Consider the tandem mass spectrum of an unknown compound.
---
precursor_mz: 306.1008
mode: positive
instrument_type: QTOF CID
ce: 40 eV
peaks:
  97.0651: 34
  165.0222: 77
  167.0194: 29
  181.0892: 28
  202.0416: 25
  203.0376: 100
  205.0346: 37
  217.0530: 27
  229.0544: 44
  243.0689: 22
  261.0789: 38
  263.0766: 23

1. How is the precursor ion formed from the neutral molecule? [M+H]+
2. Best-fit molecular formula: C15H16ClN3O2
3. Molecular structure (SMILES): N#Cc1ccc(Cl)cc1N1CC2COCCC2(C(N)=O)C1
